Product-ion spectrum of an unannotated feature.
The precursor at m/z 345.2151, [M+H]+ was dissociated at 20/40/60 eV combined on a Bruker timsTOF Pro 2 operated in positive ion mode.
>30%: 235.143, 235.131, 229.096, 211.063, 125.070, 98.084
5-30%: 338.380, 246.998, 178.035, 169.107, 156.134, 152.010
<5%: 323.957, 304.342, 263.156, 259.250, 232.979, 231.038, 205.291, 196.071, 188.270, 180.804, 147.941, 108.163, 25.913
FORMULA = C16H24N8O
SMILES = Cc1nn(C)c(C)c1C1C(NCc2nnnn2C2CC2)CC(=O)N1C
